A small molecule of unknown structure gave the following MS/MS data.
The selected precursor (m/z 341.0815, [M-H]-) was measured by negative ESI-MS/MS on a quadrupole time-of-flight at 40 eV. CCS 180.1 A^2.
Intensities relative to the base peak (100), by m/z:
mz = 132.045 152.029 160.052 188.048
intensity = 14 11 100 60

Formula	C17H15ClN4O2
Smiles	c12cc(Cl)ccc1CCN2C(=O)Cc1c(C)[nH]c2ccnn2c1=O
Name	6-[2-(6-chloro-2,3-dihydro-1H-indol-1-yl)-2-oxoethyl]-5-methyl-4H,7H-pyrazolo[1,5-a]pyrimidin-7-one
